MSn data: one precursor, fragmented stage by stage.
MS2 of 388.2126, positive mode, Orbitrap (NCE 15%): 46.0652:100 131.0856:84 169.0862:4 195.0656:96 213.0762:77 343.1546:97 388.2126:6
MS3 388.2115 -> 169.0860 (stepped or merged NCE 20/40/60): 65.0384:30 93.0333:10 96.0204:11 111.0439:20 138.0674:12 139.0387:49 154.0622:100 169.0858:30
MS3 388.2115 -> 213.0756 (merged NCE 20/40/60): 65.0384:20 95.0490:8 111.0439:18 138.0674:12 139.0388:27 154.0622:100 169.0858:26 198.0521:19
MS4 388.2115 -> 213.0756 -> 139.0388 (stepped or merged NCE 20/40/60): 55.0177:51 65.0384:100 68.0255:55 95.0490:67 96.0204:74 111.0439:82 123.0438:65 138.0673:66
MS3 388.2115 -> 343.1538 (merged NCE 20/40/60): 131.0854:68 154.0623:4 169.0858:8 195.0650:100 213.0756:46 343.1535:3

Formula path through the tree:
C22H30NO5+ -(C13H17NO2)-> C9H13O3+
C22H30NO5+ -(C12H17N)-> C10H13O5+
C22H30NO5+ -(C2H7N)-> C20H23O5+
adduct: [M+H]+
formula: C22H29NO5
smiles: CCC(COC(=O)c1cc(OC)c(OC)c(OC)c1)(c1ccccc1)N(C)C
